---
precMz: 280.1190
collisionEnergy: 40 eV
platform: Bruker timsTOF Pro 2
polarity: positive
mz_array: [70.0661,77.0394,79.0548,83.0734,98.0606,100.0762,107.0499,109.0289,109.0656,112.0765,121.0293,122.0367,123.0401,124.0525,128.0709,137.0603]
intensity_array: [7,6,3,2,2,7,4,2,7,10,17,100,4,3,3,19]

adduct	[M+H]+
neutral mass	279.1107
formula	C14H17NO5
precursor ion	C14H18NO5+
fragments	137.0603 C8H9O2+; 122.0367 C7H6O2+; 121.0293 C7H5O2+; 112.0765 C6H10NO+; 109.0656 C7H9O+; 100.0762 C5H10NO+; 77.0394 C6H5+; 70.0661 C4H8N+
diagnostic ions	77.0394 = phenyl, 70.0661 = pyrrolinium (proline/pyrrolidine immonium)
rdbe	7
name	1-[2-(2-methoxyphenoxy)acetyl]pyrrolidine-2-carboxylic acid
smiles	COc1ccccc1OCC(=O)N1CCCC1C(=O)O
